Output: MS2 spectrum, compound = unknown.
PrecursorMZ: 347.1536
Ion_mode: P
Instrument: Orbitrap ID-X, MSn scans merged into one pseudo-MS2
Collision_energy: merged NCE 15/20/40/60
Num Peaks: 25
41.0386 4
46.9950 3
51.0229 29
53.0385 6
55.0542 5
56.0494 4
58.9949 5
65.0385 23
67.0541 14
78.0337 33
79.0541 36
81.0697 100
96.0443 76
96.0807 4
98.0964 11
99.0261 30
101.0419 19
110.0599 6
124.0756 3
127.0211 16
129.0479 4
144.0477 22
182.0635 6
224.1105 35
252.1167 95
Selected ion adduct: [M+H]+
What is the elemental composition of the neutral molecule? C17H22N4O2S
SMILES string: CCCc1nnsc1C(=O)NC1CCC(Oc2ccccn2)CC1
